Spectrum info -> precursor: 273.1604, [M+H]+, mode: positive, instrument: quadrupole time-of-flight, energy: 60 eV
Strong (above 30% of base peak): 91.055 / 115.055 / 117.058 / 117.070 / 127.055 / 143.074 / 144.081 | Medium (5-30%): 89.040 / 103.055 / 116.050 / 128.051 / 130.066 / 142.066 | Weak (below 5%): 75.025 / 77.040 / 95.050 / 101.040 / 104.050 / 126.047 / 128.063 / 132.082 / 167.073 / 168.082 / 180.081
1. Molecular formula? C16H20N2O2
2. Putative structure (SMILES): O=C(NCCc1c[nH]c2ccccc12)C1(O)CCCC1
